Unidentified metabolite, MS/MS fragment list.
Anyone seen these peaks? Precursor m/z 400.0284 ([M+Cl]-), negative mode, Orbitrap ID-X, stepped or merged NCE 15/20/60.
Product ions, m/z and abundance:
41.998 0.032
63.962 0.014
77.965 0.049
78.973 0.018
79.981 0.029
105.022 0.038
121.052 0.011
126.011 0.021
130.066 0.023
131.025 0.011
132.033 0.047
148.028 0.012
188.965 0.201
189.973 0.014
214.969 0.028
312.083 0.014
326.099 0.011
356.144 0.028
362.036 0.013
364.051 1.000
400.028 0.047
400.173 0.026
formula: C16H16ClN3O3S
smiles: c1(S(N)(=O)=O)cc(C(=O)NN2c3ccccc3CC2C)ccc1Cl
name: Indapamide
